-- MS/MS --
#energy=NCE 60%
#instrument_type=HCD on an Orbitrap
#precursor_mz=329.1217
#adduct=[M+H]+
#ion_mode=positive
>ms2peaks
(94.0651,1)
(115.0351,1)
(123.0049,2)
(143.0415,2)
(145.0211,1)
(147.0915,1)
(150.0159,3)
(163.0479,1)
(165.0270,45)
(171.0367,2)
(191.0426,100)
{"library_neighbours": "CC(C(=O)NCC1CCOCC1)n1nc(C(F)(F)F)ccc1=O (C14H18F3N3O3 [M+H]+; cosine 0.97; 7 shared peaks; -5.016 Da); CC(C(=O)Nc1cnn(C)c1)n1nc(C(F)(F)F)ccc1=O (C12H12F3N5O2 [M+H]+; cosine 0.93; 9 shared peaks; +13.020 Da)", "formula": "C14H15F3N4O2", "smiles": "CC(C(=O)NCCn1cccc1)n1nc(C(F)(F)F)ccc1=O"}
